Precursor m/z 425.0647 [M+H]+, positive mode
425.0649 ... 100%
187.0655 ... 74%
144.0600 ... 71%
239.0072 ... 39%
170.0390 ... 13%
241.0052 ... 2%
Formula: C17H21BrN4O2S
Fragments: 239.0072 C11H12BrO+; 187.0655 C6H11N4OS+; 170.0390 C6H8N3OS+; 144.0600 C5H10N3S+
Groups: urea, benzene ring, aryl bromide
Smiles: n1nc(NC(=O)NC2(c3cccc(Br)c3)CCOCC2)sc1C(C)C
Instrument: Bruker timsTOF Pro 2
Collision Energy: 20 eV
Ccs: 194.8
